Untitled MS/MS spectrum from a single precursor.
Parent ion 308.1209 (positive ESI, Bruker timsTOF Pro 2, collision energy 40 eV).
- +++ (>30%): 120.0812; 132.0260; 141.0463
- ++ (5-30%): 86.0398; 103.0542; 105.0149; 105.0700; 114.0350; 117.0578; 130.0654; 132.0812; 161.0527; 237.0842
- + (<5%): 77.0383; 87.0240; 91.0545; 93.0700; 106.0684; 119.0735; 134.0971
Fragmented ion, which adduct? [M+H]+. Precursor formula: C15H16F2N3O2+. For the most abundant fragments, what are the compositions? 141.0463 C6H6FN2O+, 132.0260 C5H4F2NO+, 120.0812 C8H10N+. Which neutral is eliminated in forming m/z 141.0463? C9H10FNO. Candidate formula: C15H15F2N3O2. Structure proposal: O=C1CN(Cc2ncoc2C(F)F)C(c2ccccc2)CN1.
